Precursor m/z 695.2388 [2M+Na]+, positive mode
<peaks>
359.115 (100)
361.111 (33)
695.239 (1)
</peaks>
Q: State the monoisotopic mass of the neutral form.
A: 336.1241
Q: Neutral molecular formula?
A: C17H21ClN2O3
Q: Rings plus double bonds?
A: 8
Q: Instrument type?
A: Bruker timsTOF Pro 2
Q: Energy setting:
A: 20 eV
Q: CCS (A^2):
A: 258.1
